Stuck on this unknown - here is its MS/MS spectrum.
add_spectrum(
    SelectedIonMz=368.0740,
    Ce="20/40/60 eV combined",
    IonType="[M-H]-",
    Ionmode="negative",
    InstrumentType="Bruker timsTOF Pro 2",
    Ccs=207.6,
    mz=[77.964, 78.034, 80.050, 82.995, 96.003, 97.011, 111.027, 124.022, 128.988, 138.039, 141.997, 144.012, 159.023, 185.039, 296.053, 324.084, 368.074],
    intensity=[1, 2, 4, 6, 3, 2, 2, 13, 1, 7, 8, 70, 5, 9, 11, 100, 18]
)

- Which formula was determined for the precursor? C15H18N3O4S2-
- Deduce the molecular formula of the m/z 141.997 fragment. C5H4NO2S-
- What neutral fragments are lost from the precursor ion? CO2 (carbon dioxide) to 324.084
- What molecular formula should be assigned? C15H19N3O4S2
- Please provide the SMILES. Cn1cc(S(=O)(=O)N2CCN(Cc3cccs3)CC2)cc1C(=O)O
